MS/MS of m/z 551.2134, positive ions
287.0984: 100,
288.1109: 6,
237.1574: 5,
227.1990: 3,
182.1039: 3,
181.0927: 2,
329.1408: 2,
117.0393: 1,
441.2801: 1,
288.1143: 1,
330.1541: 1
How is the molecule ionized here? [2M+Na]+
Give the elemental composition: C13H16N2O4
Give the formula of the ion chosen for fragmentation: C26H32N4NaO8+
Instrument: Bruker timsTOF Pro 2
Which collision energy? 20/40/60 eV combined
CCS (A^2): 237.4
